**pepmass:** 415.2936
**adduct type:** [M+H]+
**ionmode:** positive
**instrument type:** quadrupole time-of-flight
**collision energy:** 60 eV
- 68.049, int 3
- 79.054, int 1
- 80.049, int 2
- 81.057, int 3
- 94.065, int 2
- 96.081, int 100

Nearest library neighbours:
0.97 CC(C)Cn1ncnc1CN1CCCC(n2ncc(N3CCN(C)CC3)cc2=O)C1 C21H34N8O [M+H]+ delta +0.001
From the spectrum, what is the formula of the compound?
C21H34N8O
Q: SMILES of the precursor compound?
CC(C)c1nnc(CN2CCCC(n3ncc(N4CCN(C)CC4)cc3=O)C2)n1C
